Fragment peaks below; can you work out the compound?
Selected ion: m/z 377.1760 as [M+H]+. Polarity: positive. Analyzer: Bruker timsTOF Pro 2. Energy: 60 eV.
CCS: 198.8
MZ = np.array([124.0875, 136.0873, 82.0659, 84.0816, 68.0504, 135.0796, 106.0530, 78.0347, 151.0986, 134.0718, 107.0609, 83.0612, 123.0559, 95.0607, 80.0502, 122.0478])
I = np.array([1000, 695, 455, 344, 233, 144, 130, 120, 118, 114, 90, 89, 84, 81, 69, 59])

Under [M+H]+, neutral M equals 377.1760 - 1.0073 = 376.1687 Da.
Elemental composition C17H24N6O2S (+1.5 ppm, RDBE 9), picked from 95 formulas within 10 ppm.
So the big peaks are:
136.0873 C7H10N3+, loss of C10H15N3O2S
124.0875 C6H10N3+, loss of C11H15N3O2S
106.0530 C6H6N2+, loss of C11H19N4O2S
84.0816 C5H10N+, loss of C12H15N5O2S; tetrahydropyridinium (piperidine type)
82.0659 C5H8N+, loss of C12H17N5O2S
78.0347 C5H4N+, loss of C12H21N5O2S
68.0504 C4H6N+, loss of C13H19N5O2S
Matched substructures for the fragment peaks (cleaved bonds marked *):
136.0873 *Cc1nnc(C2CC2)n1C
124.0875 *c1nnc(C2CC2)n1C
106.0530 *CNc1ccc(*)cn1
84.0816 *N1CCCCC1
Structure: Cn1c(CNc2ccc(S(=O)(=O)N3CCCCC3)cn2)nnc1C1CC1 (C17H24N6O2S).
